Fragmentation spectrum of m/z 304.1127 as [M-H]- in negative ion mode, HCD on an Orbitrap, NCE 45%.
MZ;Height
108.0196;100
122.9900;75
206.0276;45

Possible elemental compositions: C13H13F2N7 (-0.2 ppm), C15H19N3O2S (+0.6 ppm), C15H16F5N (-1.0 ppm), C13H21FNO4P (+2.5 ppm), C12H17F2N3O4 (+4.1 ppm); 21 CHNOPSFCl formulas within 5 ppm. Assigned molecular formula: C15H19N3O2S. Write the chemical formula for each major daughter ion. 108.0196 C4H2N3O-. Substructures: amide; thiophene; pyrazole. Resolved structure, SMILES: O=C(Cc1ccsc1)Nc1cnn(CC2CCCCO2)c1.
